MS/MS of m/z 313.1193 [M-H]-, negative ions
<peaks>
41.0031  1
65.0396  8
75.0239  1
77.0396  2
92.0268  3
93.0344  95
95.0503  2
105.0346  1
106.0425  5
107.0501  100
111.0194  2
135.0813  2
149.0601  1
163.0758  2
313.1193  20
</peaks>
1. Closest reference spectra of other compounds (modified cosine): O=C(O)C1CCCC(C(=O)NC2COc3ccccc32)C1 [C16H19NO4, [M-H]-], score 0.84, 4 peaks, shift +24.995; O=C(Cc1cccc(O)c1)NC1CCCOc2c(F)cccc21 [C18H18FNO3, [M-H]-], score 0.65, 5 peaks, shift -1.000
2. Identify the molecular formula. C17H18N2O4
3. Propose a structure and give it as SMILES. Cc1ccc(OCC(=O)NNC(=O)COc2ccccc2)cc1
4. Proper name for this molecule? 2-(4-methylphenoxy)-N'-(phenoxyacetyl)acetohydrazide
5. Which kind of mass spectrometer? Orbitrap ID-X, MSn scans merged into one pseudo-MS2
6. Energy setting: NCE 20/30/40/60 merged
